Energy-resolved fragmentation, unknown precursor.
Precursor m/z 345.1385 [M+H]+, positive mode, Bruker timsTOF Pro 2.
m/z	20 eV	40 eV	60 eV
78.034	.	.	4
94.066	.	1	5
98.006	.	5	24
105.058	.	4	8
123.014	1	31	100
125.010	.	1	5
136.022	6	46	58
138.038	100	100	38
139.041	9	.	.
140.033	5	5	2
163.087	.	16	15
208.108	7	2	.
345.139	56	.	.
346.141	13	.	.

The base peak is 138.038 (C7H8NS+) when the collision energy is low and 123.014 (C6H5NS+) when it is high.
Question: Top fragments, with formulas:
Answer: 163.087 C9H11N2O+; 138.038 C7H8NS+; 136.022 C7H6NS+; 123.014 C6H5NS+; 98.006 C4H4NS+
Question: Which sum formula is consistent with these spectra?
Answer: C17H20N4O2S
Question: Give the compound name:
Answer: N-[cyclopropyl(1,3-thiazol-2-yl)methyl]-4-(morpholin-4-yl)pyridine-2-carboxamide
Question: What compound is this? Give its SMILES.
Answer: O=C(NC(c1nccs1)C1CC1)c1cc(N2CCOCC2)ccn1
